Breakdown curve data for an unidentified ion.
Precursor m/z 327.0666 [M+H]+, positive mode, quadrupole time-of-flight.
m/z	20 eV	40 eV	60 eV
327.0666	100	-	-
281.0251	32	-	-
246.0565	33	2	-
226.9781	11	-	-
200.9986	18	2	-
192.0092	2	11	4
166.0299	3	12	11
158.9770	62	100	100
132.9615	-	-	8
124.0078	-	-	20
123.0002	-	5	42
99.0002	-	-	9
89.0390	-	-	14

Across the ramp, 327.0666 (C15H17Cl2N2O2+) is the base peak at the low end and 158.9770 (C7H5Cl2+) at the high end.
1. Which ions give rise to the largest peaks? 281.0251 C13H11Cl2N2O+, 226.9781 C9H5Cl2N2O+, 200.9986 C8H7Cl2N2+, 158.9770 C7H5Cl2+, 124.0078 C7H5Cl+, 123.0002 C7H4Cl+, 89.0390 C7H5+
2. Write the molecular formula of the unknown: C15H16Cl2N2O2
3. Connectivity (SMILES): c1(Cl)ccc(Cl)cc1Cc1noc(C2CC(OCC)C2)n1
4. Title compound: 3-[(2,5-dichlorophenyl)methyl]-5-(3-ethoxycyclobutyl)-1,2,4-oxadiazole
